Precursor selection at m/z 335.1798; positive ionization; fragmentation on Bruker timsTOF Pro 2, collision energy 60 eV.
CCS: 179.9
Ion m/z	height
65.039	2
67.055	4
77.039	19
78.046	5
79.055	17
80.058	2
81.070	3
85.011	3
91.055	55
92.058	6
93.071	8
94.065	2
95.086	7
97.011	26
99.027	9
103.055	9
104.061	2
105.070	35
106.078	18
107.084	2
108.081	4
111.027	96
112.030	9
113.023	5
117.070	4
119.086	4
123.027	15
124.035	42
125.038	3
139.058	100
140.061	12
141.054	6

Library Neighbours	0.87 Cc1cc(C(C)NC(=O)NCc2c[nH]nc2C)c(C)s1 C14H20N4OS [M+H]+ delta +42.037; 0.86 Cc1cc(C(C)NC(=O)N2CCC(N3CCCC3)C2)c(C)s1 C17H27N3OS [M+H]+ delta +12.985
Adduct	[M+H]+
Formula	C18H26N2O2S
Smiles	Cc1cc(C(C)NC(=O)NCC23CC2COC32CCC2)c(C)s1
